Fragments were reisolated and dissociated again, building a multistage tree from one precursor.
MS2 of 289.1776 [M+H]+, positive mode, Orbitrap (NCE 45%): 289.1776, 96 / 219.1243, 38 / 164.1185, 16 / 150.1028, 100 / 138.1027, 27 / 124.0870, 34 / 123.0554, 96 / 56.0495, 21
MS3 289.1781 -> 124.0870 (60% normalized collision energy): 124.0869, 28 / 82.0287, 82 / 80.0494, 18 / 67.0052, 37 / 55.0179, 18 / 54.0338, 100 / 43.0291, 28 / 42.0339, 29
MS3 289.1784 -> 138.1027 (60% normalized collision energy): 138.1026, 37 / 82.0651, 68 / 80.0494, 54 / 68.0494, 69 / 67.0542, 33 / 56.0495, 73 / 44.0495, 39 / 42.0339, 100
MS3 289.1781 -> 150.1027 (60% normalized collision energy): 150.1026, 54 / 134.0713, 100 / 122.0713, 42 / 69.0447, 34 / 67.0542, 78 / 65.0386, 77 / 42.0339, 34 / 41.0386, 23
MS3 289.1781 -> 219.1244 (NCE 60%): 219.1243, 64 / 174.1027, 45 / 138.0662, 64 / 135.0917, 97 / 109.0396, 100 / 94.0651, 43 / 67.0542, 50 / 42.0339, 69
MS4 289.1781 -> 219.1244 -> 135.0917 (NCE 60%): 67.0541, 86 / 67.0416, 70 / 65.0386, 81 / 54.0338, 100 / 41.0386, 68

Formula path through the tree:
C14H21N6O+ -(C8H11N3O)-> C6H10N3+
C14H21N6O+ -(C7H9N3O)-> C7H12N3+
C14H21N6O+ -(C6H9N3O)-> C8H12N3+
{"formula": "C14H20N6O", "smiles": "COc1nc(C)cc(N2CCC(c3nncn3C)CC2)n1"}
